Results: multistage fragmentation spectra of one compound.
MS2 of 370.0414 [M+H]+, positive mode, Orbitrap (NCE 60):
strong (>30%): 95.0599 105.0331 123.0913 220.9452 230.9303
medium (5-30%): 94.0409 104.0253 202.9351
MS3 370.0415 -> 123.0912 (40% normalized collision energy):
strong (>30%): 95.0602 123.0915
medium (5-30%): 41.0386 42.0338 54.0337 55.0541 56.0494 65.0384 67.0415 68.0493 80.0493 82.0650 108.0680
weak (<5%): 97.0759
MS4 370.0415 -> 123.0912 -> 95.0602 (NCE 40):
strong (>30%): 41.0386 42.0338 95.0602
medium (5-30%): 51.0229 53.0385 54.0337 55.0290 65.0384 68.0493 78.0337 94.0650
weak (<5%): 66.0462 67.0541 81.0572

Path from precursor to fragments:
C14H17IN3O+ -(C7H6INO)-> C7H11N2+ -(C2H4)-> C5H7N2+
formula	C14H16IN3O
smiles	CCn1nc(C)c(NC(=O)c2cccc(I)c2)c1C
